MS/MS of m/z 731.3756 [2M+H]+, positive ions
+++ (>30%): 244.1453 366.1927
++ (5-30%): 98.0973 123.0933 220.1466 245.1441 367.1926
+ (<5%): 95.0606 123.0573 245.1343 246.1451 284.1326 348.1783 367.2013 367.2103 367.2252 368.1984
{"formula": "C20H23N5O2", "fragments": "366.1927 C20H24N5O2+; 244.1453 C14H18N3O+; 220.1466 C12H18N3O+; 123.0933 C7H11N2+; 98.0973 C6H12N+", "rdbe": "12", "groups": "amide, benzene ring, pyrazole", "smiles": "c1ccccc1-c1nc(C2CCCCCN2C(=O)Cc2cnn(C)c2)no1", "name": "2-(1-methyl-1H-pyrazol-4-yl)-1-[2-(5-phenyl-1,2,4-oxadiazol-3-yl)azepan-1-yl]ethan-1-one", "instrument": "Bruker timsTOF Pro 2", "collision_energy": "40 eV", "ccs": "275.1"}
